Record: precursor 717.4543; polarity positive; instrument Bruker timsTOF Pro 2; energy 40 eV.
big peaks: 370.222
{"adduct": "[2M+Na]+", "neutral_mass": "347.2321", "formula": "C18H29N5O2", "rdbe": "7"}
